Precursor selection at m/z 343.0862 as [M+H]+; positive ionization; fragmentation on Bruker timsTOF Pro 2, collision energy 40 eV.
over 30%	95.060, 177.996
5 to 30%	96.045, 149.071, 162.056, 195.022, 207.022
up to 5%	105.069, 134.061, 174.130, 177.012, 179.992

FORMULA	C16H14N4O3S
NAME	3-{[2-(furan-3-yl)-1,3-thiazol-4-yl]formamido}-N-(pyridin-4-yl)propanamide
SMILES	C(=O)(CCNC(=O)c1csc(-c2ccoc2)n1)Nc1ccncc1
